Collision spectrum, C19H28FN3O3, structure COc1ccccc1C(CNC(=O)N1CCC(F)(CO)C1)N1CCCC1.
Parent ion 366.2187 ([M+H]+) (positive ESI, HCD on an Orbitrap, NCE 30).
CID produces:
 mass/charge    Rel. Int.
     72.0808            5
    120.0819            6
    146.0612          100
    150.0914           13
    176.0708           41
    247.1440            3
    295.1457           64
